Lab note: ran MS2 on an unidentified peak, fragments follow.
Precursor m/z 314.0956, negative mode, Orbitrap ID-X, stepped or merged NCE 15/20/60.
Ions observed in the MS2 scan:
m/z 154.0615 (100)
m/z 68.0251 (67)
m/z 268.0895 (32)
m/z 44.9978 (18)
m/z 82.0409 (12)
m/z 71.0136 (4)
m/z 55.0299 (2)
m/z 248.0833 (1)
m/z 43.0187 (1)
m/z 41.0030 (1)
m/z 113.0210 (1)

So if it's [M+HCOO]-, the molecule itself is 314.0956 - 44.9982 = 269.0974 Da.
Of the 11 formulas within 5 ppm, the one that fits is C12H13F2N3O2 (-0.7 ppm, RDBE 7).
Interpreting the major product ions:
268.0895 C12H12F2N3O2-, loss of formic acid from the adduct (CH2O2)
154.0615 C6H8N3O2-, loss of C7H6F2O2
82.0409 C3H4N3-, loss of C10H10F2O4
71.0136 C3H3O2-, loss of C10H11F2N3O2
68.0251 C2H2N3-, loss of C11H12F2O4
Likely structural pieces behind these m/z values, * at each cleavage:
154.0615 *C(O)(Cn1cncn1)C(C)O
82.0409 *Cn1cncn1
71.0136 *C(*)(O)C(C)O
68.0251 *n1cncn1
Result: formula C12H13F2N3O2, SMILES c1cc(C(O)(Cn2cncn2)C(C)O)c(F)cc1F
